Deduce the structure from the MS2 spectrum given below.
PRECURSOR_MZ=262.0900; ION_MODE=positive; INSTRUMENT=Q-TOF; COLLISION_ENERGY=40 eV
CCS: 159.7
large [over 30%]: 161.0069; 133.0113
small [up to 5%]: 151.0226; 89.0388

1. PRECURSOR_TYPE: [M+H]+
2. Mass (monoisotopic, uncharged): 261.0823
3. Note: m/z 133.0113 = C8H5S+
4. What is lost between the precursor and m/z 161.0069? C5H11NO
5. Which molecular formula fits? C14H15NO2S
6. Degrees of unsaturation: 8
7. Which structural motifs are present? amide, alcohol, benzene ring, piperidine, thiophene
8. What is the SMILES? c1csc2ccc(C(=O)N3CCC(O)CC3)cc12
